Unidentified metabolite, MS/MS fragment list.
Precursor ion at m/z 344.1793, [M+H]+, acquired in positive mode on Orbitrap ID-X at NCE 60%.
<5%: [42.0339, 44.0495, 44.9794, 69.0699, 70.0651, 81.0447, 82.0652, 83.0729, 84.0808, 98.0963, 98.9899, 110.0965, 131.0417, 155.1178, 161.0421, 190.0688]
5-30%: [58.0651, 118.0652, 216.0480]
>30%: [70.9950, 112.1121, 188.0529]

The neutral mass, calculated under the [M+H]+ assumption, is 344.1793 - 1.0073 = 343.1720 Da.
Got 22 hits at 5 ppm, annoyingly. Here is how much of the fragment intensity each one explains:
C11H27ClFN7S -0.3 ppm, 69%
C13H24F3N3O4 +0.4 ppm, 78%
C19H25N3OS +0.6 ppm, 100%
C11H21N9O4 +1.1 ppm, 85%
C9H23F2N9OS +1.7 ppm, 94%
Looks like C19H25N3OS is the answer: fragments fit, +0.6 ppm, RDBE 9.
Fragment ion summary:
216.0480 C12H10NOS+, loss of C7H16N2
188.0529 C11H10NS+, loss of C8H16N2O
112.1121 C7H14N+, loss of C12H12N2OS
83.0729 C5H9N+, loss of C14H17N2OS
70.0651 C4H8N+, loss of C15H18N2OS
69.0699 C5H9+, loss of C14H17N3OS
58.0651 C3H8N+, loss of C16H18N2OS
Fragment-to-structure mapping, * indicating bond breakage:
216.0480 *C(=O)Cc1csc(-c2ccc(C)cc2)n1
188.0529 *Cc1csc(-c2ccc(C)cc2)n1
112.1121 *CC1CCN(C)CC1
83.0729 *C1CCN(*)CC1
Spectrum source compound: Cc1ccc(-c2nc(CC(=O)NCC3CCN(C)CC3)cs2)cc1, C19H25N3OS.
